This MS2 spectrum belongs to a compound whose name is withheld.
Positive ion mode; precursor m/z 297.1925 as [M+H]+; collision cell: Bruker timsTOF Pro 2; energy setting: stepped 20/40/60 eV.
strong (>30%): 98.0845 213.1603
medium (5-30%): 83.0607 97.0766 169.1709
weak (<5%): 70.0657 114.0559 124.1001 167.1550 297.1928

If [M+H]+ is correct, the neutral compound is 297.1925 - 1.0073 = 296.1852 Da.
12 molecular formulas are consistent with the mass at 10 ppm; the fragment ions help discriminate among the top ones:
C14H24N4O3 +1.3 ppm, 100%
C8H25N8O2P +4.8 ppm, 95%
C12H21FN8 -7.1 ppm, 66%
C14H24F4N2 -7.9 ppm, 66%
C8H25N8O2P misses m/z 169.1709; C14H24N4O3 gets it as C10H21N2+.
Final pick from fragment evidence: C14H24N4O3, at +1.3 ppm, RDBE 5.
MS2 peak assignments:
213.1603 C11H21N2O2+, loss of C3H4N2O
169.1709 C10H21N2+, loss of C4H4N2O3
167.1550 C10H19N2+, loss of C4H6N2O3
124.1001 C7H12N2+, loss of C7H13N2O3
98.0845 C5H10N2+, loss of C9H15N2O3
97.0766 C5H9N2+, loss of C9H16N2O3
83.0607 C4H7N2+, loss of C10H18N2O3
Bond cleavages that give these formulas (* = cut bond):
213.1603 *C1CN(C(CC(C)C)C(=O)O)CCN1C
169.1709 *C1CN(C(*)CC(C)C)CCN1C
167.1550 *C1CN(C(*)CC(C)C)CCN1C
98.0845 *C1CN(*)CCN1C
With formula C14H24N4O3, the structure that explains the spectrum is Cc1noc(C2CN(C(CC(C)C)C(=O)O)CCN2C)n1.
